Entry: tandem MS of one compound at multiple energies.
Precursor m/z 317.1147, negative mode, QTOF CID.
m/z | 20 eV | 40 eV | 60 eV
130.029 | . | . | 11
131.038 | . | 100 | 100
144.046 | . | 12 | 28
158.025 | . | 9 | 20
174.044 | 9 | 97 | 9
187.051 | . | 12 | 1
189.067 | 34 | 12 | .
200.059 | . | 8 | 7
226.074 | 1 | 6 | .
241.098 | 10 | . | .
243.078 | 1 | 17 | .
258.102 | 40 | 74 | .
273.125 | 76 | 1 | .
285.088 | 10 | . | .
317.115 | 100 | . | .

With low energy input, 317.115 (C16H17N2O5-) is the prominent product ion; with high energy input, 131.038 (C8H5NO-) is.
Adduct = [M-H]-
Fragments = 273.125 C15H17N2O3-; 258.102 C14H14N2O3-; 243.078 C13H11N2O3-; 241.098 C14H13N2O2-; 189.067 C10H9N2O2-; 187.051 C10H7N2O2-; 174.044 C9H6N2O2-; 158.025 C9H4NO2-
Formula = C16H18N2O5
Smiles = COc1ccc2[nH]c(C(=O)N3CCC(OC)(C(=O)O)C3)cc2c1
Name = 3-methoxy-1-(5-methoxy-1H-indole-2-carbonyl)pyrrolidine-3-carboxylic acid
